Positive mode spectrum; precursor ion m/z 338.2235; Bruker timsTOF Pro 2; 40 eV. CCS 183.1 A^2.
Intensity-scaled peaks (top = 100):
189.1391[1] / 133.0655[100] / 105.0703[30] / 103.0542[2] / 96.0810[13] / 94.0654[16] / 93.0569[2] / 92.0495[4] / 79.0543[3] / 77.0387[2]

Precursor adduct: [M+H]+. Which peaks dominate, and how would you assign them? 133.0655 C9H9O+; 105.0703 C8H9+; 96.0810 C6H10N+; 94.0654 C6H8N+; 92.0495 C6H6N+. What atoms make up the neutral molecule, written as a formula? C21H27N3O. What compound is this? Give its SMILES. Cc1cccc(C)c1C(=O)NCC1CCCN(Cc2cccnc2)C1.
